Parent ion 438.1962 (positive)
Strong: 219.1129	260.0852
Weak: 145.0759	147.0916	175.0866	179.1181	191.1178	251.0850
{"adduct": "[M+H]+", "formula": "C23H27N5O2S", "precursor_ion": "C23H28N5O2S+", "fragments": "260.0852 C13H14N3OS+, 219.1129 C12H15N2O2+", "groups": "amide, aniline nitrogen, thioether, benzene ring, morpholine", "smiles": "CCn1c(Cc2ccccc2)nnc1SCC(=O)Nc1ccccc1N1CCOCC1", "instrument": "Orbitrap ID-X", "collision_energy": "NCE 30%"}
